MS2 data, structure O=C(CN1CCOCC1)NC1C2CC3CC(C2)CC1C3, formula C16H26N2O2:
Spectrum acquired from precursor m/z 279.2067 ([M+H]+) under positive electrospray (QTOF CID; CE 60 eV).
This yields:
70.065;11 C4H8N+
77.039;10
79.055;10 C6H7+
91.055;7
93.070;13 C7H9+
100.076;100 C5H10NO+
107.086;7 C8H11+
135.117;7 C10H15+
CCS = 175.3
